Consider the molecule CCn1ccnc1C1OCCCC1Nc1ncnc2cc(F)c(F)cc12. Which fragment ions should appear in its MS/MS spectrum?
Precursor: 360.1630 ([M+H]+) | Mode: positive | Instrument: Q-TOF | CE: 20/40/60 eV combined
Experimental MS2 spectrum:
179.1189 = 100; 151.0874 = 62; 360.1640 = 62; 123.0559 = 13; 110.0843 = 7; 82.0534 = 6; 109.0767 = 5; 97.0765 = 5; 81.0457 = 4; 182.0534 = 4; 137.0716 = 3; 69.0457 = 3
